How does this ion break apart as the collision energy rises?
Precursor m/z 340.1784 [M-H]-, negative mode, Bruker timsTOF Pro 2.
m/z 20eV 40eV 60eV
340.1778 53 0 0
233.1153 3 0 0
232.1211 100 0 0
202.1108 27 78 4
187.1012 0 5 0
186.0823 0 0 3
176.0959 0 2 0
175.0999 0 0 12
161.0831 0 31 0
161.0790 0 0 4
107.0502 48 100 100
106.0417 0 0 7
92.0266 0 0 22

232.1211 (C11H14N5O-) rules the low-energy spectrum, and 107.0502 (C7H7O-) rules the high-energy one.
- Assign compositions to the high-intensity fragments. 232.1211 C11H14N5O-, 202.1108 C10H12N5-, 175.0999 C9H11N4-, 161.0831 C8H9N4-, 107.0502 C7H7O-
- What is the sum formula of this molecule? C18H23N5O2
- Inferred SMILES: Cc1cccc(OCC(O)CNc2cc(C(C)C)nc3ncnn23)c1
